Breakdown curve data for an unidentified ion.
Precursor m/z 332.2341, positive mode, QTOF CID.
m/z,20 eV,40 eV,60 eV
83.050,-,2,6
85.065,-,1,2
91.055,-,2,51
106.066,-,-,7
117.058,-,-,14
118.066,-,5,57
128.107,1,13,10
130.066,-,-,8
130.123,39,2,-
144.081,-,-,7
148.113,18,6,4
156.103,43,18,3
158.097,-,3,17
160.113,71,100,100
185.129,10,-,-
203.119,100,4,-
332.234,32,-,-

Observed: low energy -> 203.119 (C12H15N2O+) base peak; high energy -> 160.113 (C11H14N+) base peak.
Which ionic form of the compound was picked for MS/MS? [M+H]+. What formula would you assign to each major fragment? 203.119 C12H15N2O+; 185.129 C9H17N2O2+; 160.113 C11H14N+; 158.097 C11H12N+; 156.103 C8H14NO2+; 148.113 C10H14N+; 130.123 C7H16NO+; 128.107 C7H14NO+. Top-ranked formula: C19H29N3O2. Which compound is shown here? 3-ethyl-3-[(oxolan-2-yl)methyl]-1-{[2-(pyrrolidin-1-yl)phenyl]methyl}urea. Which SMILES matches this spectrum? CCN(CC1CCCO1)C(=O)NCc1ccccc1N1CCCC1.
